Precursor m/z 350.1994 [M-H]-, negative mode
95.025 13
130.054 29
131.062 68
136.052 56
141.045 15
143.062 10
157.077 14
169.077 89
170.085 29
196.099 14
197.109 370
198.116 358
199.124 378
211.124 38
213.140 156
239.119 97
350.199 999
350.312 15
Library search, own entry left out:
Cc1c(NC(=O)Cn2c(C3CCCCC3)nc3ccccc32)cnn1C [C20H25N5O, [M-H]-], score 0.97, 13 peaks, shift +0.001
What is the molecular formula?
C20H25N5O
Interpreted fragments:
239.119 C15H15N2O-, 213.140 C14H17N2-, 199.124 C13H15N2-, 198.116 C13H14N2-, 197.109 C13H13N2-, 169.077 C11H9N2-, 136.052 C6H6N3O-, 131.062 C8H7N2-
Structural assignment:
Cc1nn(C)cc1NC(=O)Cn1c(C2CCCCC2)nc2ccccc21
MS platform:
Bruker timsTOF Pro 2
Collision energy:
20/40/60 eV combined
CCS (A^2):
193.2
